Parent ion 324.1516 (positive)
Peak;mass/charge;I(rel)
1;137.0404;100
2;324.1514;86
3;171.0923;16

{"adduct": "[M+H]+", "candidate_formulas": "C21H22ClN (+0.8 ppm), C18H23ClFNO (-2.8 ppm), C19H18FN3O (+2.9 ppm), C22H17N3 (+6.4 ppm); 36 CHNOPSFCl formulas within 10 ppm", "formula": "C19H18FN3O", "fragments": "137.0404 C8H6FO+", "smiles": "Cc1ccc(C(=O)NCCc2cnn(-c3ccccc3)c2)cc1F", "instrument": "Bruker timsTOF Pro 2", "collision_energy": "20 eV", "ccs": "178.3"}
